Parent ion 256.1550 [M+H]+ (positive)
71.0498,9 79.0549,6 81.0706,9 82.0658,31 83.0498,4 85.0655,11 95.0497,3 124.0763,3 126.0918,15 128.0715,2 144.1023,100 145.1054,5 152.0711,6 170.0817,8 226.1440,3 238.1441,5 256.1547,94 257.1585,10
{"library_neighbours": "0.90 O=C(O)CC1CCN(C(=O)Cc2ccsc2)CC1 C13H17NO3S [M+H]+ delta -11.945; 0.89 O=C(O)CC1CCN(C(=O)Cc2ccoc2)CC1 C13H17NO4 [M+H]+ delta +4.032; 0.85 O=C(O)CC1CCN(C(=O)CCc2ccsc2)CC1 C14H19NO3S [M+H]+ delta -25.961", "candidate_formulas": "C10H22FNO5 (-1.9 ppm), C13H21NO4 (+2.6 ppm), C7H22N5O3P (+6.7 ppm), C14H22FNS (+7.9 ppm), C13H22ClN3 (-9.8 ppm); 9 CHNOPSFCl formulas within 10 ppm", "formula": "C13H21NO4", "groups": "carboxylic acid; amide; piperidine", "smiles": "O=C(O)CC1CCN(C(=O)CC2CCCO2)CC1", "instrument": "Bruker timsTOF Pro 2", "collision_energy": "stepped 20/40/60 eV", "ccs": "160.3"}
